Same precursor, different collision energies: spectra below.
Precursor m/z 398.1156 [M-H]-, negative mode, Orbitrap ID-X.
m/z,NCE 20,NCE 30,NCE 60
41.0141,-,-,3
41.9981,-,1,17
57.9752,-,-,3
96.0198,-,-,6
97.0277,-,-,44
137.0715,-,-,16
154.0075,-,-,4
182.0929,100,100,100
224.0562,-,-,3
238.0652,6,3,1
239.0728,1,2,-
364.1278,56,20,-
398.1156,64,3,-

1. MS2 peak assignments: 137.0715 C7H9N2O-, 41.9981 CNO-
2. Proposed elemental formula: C18H20F3N3O2S
3. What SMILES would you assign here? NC(C(=O)Nc1ncc(Cc2ccc(C(F)(F)F)cc2)s1)C1CCOCC1
